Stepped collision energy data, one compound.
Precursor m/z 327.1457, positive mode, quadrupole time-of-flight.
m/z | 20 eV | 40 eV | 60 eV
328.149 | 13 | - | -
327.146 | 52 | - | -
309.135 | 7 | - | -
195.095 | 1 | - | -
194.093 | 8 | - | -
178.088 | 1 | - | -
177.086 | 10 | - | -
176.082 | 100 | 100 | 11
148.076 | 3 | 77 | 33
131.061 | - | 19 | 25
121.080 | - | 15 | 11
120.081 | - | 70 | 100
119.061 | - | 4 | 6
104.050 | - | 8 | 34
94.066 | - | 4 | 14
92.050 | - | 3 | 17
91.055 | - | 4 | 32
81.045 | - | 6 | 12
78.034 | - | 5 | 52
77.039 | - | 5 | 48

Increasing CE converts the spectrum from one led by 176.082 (C9H10N3O+) to one led by 120.081 (C8H10N+).
Adduct	[M+H]+
Fragments	176.082 C9H10N3O+, 131.061 C8H7N2+, 120.081 C8H10N+, 104.050 C7H6N+, 94.066 C6H8N+, 92.050 C6H6N+, 91.055 C7H7+, 81.045 C4H5N2+
Formula	C17H18N4O3
Smiles	O=C(O)Cc1ccccc1NC(=O)c1ccc(N2CCCC2)nn1
